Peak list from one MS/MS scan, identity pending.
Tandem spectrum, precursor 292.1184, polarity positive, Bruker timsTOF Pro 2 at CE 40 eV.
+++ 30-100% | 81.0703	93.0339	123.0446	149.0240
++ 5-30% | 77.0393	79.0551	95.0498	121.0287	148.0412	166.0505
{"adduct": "[M+H]+", "formula": "C15H17NO5", "smiles": "O=C(NC1CCC(C(=O)O)CC1)c1ccc2c(c1)OCO2"}
